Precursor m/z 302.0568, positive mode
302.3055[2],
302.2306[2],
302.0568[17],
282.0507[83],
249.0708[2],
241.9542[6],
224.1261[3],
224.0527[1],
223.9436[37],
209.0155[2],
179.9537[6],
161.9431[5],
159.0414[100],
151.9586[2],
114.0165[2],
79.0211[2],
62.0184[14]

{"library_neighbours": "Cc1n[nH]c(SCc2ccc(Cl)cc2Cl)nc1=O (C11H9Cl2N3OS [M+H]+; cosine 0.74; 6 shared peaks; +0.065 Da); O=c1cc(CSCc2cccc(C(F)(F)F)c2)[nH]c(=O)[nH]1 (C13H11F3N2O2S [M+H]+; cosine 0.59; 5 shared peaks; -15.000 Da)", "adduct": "[M+H]+", "candidate_formulas": "C12H10F3N3OS (-0.5 ppm), C11H12ClF4NO2 (+0.8 ppm), C8H16ClN3O5S (-1.3 ppm), C14H14ClF2NS (-2.8 ppm), C15H9F2N3S (+3.3 ppm); 28 CHNOPSFCl formulas within 5 ppm", "formula": "C12H10F3N3OS", "smiles": "Cc1n[nH]c(SCc2cccc(C(F)(F)F)c2)nc1=O", "instrument": "Orbitrap ID-X", "collision_energy": "20% (normalized)"}
